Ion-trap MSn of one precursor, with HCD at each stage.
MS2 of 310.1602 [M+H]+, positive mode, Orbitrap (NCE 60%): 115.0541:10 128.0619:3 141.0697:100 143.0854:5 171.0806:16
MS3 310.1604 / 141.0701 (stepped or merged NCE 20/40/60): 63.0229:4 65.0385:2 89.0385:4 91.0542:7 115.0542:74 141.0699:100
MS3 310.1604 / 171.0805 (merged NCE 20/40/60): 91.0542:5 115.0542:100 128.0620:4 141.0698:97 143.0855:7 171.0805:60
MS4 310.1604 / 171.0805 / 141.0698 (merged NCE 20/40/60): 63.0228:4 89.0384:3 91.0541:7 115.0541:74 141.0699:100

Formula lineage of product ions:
C20H21FNO+, minus C9H12FNO gives C11H9+
C20H21FNO+, minus C8H10FN gives C12H11O+, minus CH2O gives C11H9+
{"formula": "C20H20FNO", "smiles": "COc1ccc2ccccc2c1CNCCc1ccccc1F"}
